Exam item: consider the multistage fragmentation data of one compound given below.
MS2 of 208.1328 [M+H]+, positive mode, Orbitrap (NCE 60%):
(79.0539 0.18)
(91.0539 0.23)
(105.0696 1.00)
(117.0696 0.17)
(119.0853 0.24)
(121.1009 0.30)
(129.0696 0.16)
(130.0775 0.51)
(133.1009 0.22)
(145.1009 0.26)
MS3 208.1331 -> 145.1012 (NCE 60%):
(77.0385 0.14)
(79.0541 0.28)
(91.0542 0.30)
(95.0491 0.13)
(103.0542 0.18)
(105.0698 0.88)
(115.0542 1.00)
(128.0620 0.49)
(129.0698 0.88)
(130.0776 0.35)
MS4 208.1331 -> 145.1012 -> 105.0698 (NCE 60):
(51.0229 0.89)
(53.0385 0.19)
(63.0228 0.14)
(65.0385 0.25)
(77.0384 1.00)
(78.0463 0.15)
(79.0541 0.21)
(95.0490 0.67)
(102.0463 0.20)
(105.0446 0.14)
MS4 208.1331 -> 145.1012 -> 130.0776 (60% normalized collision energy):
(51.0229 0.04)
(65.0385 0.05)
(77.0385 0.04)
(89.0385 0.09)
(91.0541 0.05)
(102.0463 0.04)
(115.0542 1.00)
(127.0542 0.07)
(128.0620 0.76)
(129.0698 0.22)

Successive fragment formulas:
C12H18NO2+ -(CH5NO2)-> C11H13+ -(C3H4)-> C8H9+
C12H18NO2+ -(CH5NO2)-> C11H13+ -(CH3)-> C10H10+
1. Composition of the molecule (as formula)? C12H17NO2
2. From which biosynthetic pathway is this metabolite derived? Amino acids and Peptides > Small peptides
3. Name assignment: 2-Amino-3-(2,4,6-trimethylphenyl)propanoic acid
4. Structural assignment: Cc1cc(C)c(CC(N)C(=O)O)c(C)c1
5. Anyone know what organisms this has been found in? Mus musculus
